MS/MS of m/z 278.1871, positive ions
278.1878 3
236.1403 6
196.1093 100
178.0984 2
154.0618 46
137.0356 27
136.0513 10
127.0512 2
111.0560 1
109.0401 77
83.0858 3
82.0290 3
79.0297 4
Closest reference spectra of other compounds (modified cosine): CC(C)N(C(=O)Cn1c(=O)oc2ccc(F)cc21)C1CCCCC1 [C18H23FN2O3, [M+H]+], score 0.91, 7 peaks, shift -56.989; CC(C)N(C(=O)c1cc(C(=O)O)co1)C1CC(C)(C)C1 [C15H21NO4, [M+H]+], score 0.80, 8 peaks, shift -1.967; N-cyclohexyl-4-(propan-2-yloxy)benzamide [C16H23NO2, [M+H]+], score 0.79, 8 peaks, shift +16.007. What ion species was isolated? [M+H]+. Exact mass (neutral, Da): 277.1790. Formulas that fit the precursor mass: C15H23N3O2 (+2.9 ppm), C14H28ClNO2 (-3.7 ppm), C10H24ClN7 (+6.0 ppm), C12H27N3O2S (-9.3 ppm); 8 CHNOPSFCl formulas within 10 ppm. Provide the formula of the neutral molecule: C15H23N3O2. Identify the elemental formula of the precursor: C15H24N3O2+. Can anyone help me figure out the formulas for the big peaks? 196.1093 C9H14N3O2+, 154.0618 C6H8N3O2+, 137.0356 C6H5N2O2+, 136.0513 C6H6N3O+, 109.0401 C5H5N2O+. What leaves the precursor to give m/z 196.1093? C6H10. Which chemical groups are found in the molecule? amide, methoxy. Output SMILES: COc1cncc(C(=O)N(C(C)C)C2CCCCC2)n1. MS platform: Bruker timsTOF Pro 2. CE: stepped 20/40/60 eV. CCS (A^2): 240.2.
